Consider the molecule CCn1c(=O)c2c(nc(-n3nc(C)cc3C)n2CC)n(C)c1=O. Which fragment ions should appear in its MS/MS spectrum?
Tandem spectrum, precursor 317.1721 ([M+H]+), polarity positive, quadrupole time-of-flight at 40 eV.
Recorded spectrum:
163.0986: 100; 175.0989: 46; 107.0609: 39; 124.0879: 38
150.1033: 32; 123.0560: 32; 134.0721: 29; 95.0607: 25
262.1315: 23; 177.1146: 19; 190.1099: 16; 215.0935: 15
136.0876: 14; 123.0923: 14; 177.0777: 13; 220.0839: 13
